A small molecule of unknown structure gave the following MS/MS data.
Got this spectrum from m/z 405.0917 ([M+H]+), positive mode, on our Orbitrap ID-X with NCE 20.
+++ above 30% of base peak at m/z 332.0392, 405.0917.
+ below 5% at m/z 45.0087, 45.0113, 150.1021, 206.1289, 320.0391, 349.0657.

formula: C18H21BrN4O2
groups: amide, benzene ring, imidazole, aryl bromide
name: N-{[5-(3-BROMOBENZOYL)-3-METHYL-3H,4H,5H,6H,7H-IMIDAZO[4,5-C]PYRIDIN-2-YL]METHYL}PROPANAMIDE
smiles: CCC(=O)NCc1nc2c(n1C)CN(C(=O)c1cccc(Br)c1)CC2
